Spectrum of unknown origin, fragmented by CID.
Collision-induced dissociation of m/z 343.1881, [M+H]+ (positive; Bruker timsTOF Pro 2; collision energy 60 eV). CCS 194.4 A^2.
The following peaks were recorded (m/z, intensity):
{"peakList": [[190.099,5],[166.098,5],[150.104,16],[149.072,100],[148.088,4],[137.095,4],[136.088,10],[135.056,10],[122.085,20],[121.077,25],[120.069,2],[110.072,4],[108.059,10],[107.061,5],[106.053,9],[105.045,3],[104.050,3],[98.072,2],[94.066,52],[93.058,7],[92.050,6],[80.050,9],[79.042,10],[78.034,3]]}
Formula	C17H22N6O2
Smiles	CN(C)c1ccc(C(=O)NC2CCCN(c3ccnn3C)C2=O)cn1
